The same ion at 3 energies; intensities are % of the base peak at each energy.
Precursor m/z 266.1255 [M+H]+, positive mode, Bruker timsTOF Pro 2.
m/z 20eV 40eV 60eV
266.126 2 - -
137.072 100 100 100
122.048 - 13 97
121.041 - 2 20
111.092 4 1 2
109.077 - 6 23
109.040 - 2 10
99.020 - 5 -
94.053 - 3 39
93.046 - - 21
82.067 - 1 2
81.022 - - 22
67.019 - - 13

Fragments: 137.072 C7H9N2O+, 121.041 C6H5N2O+, 109.077 C6H9N2+, 94.053 C5H6N2+, 93.046 C5H5N2+
Formula: C11H15N5O3
Smiles: CCc1c(C(=O)N(C)Cc2noc(O)n2)cnn1C
